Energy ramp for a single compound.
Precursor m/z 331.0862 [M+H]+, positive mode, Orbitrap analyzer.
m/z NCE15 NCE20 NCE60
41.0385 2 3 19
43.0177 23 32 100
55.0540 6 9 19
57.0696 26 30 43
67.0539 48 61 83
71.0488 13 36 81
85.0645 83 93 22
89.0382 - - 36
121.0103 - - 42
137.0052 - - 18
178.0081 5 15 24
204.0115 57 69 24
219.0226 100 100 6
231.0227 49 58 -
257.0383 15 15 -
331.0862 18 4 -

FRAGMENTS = 85.0645 C5H9O+, 71.0488 C4H7O+, 67.0539 C5H7+, 57.0696 C4H9+, 55.0540 C4H7+, 43.0177 C2H3O+, 41.0385 C3H5+
FORMULA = C15H14N4O3S
SMILES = O=c1cc(Sc2nnnn2CC2CCCO2)c2ccccc2o1
